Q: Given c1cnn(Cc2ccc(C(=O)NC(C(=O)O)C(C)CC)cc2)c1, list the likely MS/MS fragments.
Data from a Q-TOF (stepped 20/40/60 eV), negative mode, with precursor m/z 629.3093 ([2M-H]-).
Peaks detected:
mass/charge	Abundance
67.032	21
157.078	186
202.125	53
270.163	330
314.152	1000
Collision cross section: 255.3
